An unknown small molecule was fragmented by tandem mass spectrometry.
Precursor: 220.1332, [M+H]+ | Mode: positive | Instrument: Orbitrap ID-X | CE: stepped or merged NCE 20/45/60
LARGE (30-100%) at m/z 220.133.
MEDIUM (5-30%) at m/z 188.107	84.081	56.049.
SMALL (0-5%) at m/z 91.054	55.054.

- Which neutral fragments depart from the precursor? CH4O (methanol) to 188.107
- Molecular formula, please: C13H17NO2
- Assigned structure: COC(=O)c1cccc(C2CCNCC2)c1
